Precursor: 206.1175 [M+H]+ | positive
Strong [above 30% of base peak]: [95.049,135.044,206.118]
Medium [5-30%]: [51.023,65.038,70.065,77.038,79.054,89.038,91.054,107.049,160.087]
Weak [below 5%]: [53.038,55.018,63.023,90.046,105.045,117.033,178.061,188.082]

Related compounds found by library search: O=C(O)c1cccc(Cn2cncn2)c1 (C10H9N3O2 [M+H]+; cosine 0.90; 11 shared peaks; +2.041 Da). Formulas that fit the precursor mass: C12H15NO2 (-0.3 ppm), C5H15N7S (-3.6 ppm), C7H16ClN5 (+3.9 ppm). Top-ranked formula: C12H15NO2. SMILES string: c1ccc(C(=O)O)cc1CN1CCCC1. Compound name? 3-(pyrrolidin-1-ylmethyl)benzoic acid. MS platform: Orbitrap ID-X, MSn scans merged into one pseudo-MS2. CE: merged NCE 20/30/40/60.
